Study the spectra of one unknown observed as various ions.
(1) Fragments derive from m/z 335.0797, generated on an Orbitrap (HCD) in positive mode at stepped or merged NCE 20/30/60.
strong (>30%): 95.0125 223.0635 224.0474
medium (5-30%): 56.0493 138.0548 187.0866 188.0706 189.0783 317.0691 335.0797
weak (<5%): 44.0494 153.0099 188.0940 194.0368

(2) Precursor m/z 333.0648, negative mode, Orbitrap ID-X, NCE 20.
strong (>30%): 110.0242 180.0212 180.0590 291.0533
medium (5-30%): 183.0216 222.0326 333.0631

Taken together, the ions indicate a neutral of 334.0724 from 335.0797 as [M+H]+, 334.0721 from 333.0648 as [M-H]-.
- Suggest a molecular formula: C16H15ClN2O4
- Give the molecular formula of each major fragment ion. from the [M-H]- precursor, 291.0533 C14H12ClN2O3-; 222.0326 C11H9ClNO2-; 183.0216 C9H8ClO2-; 180.0590 C10H11ClN-; 110.0242 C5H4NO2-
- Which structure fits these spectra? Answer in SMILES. O=C(NCCN1Cc2cc(Cl)ccc2OCC1=O)c1ccoc1
